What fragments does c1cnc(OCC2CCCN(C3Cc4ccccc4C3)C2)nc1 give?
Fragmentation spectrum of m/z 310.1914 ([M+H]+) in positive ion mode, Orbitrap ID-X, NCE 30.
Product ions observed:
abundant:
214.1590 [C15H20N+]
less abundant:
98.0959 [C6H12N+] 117.0695 [C9H9+] 160.1117 [C11H14N+] 212.1434 [C15H18N+] 310.1916 [C19H24N3O+]
